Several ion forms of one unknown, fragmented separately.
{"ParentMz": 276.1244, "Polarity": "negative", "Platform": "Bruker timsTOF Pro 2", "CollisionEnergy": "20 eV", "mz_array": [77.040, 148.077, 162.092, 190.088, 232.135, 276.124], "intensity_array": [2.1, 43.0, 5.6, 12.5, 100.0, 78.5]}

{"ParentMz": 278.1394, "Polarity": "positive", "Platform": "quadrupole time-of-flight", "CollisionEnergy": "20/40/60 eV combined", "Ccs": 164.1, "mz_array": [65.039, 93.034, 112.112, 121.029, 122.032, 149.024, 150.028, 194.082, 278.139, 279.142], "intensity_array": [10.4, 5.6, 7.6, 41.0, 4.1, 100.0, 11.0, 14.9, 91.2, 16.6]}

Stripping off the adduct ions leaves 277.1317 from 276.1244 as [M-H]-, 277.1321 from 278.1394 as [M+H]+.
formula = C15H19NO4
fragments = from the [M+H]+ precursor, 194.082 C10H12NO3+; 149.024 C8H5O3+; 121.029 C7H5O2+; 112.112 C7H14N+; 65.039 C5H5+
smiles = CCN(CC1CCCO1)C(=O)c1cccc(C(=O)O)c1
name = 3-{ethyl[(oxolan-2-yl)methyl]carbamoyl}benzoic acid
